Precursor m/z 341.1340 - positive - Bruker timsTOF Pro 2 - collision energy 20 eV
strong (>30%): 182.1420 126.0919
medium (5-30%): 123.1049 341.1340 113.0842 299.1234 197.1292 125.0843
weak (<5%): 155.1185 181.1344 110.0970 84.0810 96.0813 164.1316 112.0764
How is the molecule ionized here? [M+H]+. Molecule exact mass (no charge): 340.1257. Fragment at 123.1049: C8H13N+. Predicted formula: C16H21FN2O3S. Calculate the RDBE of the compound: 7. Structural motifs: amide, sulfonamide, benzene ring, pyrrolidine, aryl fluoride. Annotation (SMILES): C1CCC(CN(C(C)=O)C2CC2)N1S(=O)(=O)c1ccccc1F.
